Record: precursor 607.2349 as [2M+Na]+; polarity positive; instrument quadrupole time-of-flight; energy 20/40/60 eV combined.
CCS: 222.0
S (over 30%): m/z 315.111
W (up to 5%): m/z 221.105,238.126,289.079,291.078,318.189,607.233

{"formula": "C15H17FN2O3", "smiles": "O=C1CCCC(C(=O)N2CCOc3cccc(F)c3C2)N1"}
